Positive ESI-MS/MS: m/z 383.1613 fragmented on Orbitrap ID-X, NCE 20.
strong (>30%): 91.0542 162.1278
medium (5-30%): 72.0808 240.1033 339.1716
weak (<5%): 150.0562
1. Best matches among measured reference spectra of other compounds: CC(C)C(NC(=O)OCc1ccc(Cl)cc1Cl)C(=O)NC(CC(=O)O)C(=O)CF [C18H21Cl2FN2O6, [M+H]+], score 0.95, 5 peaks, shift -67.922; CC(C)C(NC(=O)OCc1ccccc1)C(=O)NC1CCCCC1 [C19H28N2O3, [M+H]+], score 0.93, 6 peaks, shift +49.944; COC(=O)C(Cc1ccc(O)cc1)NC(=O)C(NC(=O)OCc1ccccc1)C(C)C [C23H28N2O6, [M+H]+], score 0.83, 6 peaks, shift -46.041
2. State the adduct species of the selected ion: [M+H]+
3. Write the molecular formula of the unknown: C18H23FN2O6
4. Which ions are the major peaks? 339.1716 C17H24FN2O4+, 162.1278 C11H16N+, 91.0542 C7H7+, 72.0808 C4H10N+
5. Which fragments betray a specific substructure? 91.0542 = benzyl/tropylium; 72.0808 = valine immonium
6. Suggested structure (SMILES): C(=O)(O)CC(NC(=O)C(NC(=O)OCc1ccccc1)C(C)C)C(=O)CF
